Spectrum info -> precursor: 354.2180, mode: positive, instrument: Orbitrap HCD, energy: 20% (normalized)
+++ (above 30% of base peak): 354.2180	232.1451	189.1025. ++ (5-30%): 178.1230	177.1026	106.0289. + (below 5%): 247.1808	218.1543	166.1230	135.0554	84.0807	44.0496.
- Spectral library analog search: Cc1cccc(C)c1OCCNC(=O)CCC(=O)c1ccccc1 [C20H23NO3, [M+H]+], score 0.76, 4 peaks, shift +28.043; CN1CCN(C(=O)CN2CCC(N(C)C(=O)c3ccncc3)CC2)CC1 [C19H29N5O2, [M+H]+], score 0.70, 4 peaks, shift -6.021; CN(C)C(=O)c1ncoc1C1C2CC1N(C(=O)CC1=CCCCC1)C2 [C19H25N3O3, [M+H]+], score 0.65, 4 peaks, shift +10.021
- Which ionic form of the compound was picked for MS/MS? [M+H]+
- What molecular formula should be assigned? C21H27N3O2
- Which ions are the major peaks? 232.1451 C13H18N3O+, 189.1025 C11H13N2O+, 177.1026 C10H13N2O+
- Assigned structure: Cc1ccc(C)c(OCCNC2CCN(C(=O)c3ccncc3)CC2)c1
